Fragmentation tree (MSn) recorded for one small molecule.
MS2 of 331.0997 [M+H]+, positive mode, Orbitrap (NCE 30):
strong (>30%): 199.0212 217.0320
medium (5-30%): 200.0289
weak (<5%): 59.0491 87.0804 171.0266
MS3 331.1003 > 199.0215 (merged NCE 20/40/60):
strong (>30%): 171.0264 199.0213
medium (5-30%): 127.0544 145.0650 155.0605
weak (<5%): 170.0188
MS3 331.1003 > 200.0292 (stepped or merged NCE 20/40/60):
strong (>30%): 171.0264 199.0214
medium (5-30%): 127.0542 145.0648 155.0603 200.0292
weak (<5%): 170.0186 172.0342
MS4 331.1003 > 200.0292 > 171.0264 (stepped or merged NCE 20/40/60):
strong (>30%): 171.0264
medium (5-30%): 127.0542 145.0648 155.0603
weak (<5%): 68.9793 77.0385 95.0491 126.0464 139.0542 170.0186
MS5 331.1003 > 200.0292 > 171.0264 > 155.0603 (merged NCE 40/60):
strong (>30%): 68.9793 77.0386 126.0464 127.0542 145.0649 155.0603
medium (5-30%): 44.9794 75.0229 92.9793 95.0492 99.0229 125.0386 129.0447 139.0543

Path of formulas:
C18H19O4S+ -(C6H12O3)-> C12H7OS+
C18H19O4S+ -(C6H11O3)-> C12H8OS+ -(CHO)-> C11H7S+
Question: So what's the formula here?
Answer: C18H18O4S
Question: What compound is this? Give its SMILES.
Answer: CCOC(=O)C(C)(C)Oc1cccc2c3ccccc3[s+]([O-])c12
